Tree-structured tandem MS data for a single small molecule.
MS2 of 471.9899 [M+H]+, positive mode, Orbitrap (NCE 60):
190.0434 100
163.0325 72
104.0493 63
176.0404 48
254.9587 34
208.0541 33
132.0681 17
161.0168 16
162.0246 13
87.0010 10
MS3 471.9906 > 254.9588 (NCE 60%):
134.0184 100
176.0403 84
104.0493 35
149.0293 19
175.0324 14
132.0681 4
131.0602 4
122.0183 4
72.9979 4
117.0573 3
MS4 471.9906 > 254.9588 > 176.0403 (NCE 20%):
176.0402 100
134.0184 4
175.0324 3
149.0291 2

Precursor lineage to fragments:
C19H15BrN5OS2+ -(C10H7N3OS)-> C9H8BrN2S+ -(Br)-> C9H8N2S+
- Top-ranked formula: C19H14BrN5OS2
- Tentative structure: O=C(CSc1ncn(-c2ccccc2)n1)Nc1nc(-c2ccc(Br)cc2)cs1
